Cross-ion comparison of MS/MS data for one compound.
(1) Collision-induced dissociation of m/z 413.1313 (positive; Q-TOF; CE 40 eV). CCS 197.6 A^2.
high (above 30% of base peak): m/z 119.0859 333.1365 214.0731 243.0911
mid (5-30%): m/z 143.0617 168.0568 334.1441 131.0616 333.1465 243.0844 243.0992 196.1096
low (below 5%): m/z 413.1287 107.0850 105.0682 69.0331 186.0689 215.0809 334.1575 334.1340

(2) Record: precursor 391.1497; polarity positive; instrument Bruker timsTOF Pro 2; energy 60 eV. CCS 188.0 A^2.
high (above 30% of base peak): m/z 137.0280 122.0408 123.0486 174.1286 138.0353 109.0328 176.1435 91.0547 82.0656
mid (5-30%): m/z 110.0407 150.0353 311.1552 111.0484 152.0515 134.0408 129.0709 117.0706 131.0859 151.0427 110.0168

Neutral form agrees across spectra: 390.1421 from 413.1313 as [M+Na]+; 390.1424 from 391.1497 as [M+H]+.
1. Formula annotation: C20H23FN2O3S
2. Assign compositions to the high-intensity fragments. from the [M+H]+ precursor, 176.1435 C12H18N+; 138.0353 C7H5FNO+; 122.0408 C7H5FN+; 91.0547 C7H7+; 82.0656 C5H8N+
3. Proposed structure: CS(=O)(=O)Nc1ccc(F)cc1C(=O)N1CCC(Cc2ccccc2)CC1
4. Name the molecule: N-[2-(4-benzylpiperidine-1-carbonyl)-4-fluorophenyl]methanesulfonamide
